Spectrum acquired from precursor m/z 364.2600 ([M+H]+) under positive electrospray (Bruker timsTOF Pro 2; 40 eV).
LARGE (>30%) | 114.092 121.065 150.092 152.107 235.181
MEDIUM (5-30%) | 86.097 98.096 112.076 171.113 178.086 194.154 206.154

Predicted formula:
C20H33N3O3
Best-matching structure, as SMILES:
O=C(CN1CCC2(CC1)CC2C(=O)N1CCCCC1)NCC1CCCO1
